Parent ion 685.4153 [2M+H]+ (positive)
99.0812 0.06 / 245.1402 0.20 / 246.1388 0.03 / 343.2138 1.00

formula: C19H26N4O2
fragments: 343.2138 C19H27N4O2+; 245.1402 C13H17N4O+; 99.0812 C6H11O+
smiles: C(n1c(-c2ccccc2)nnc1N1CCCOCC1)C1(C)CCCO1
instrument: Bruker timsTOF Pro 2
collision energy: stepped 20/40/60 eV
